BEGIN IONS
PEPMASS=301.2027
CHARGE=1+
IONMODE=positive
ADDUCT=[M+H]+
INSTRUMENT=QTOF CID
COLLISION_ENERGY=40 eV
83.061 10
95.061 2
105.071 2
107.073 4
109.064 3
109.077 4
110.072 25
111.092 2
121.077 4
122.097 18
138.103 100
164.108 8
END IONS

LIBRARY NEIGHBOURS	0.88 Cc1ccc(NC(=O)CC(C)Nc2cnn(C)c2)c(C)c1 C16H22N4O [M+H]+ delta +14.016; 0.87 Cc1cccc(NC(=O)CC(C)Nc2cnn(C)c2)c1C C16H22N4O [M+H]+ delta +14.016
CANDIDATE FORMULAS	C17H24N4O (+1.4 ppm), C15H29N2O2P (-4.1 ppm), C14H28N4OS (-9.9 ppm); 11 CHNOPSFCl formulas within 10 ppm
FORMULA	C17H24N4O
FRAGMENTS	164.108 C10H14NO+, 138.103 C7H12N3+, 122.097 C8H12N+, 110.072 C5H8N3+, 83.061 C4H7N2+
SMILES	CCn1cc(NC(C)CC(=O)Nc2cccc(C)c2C)cn1
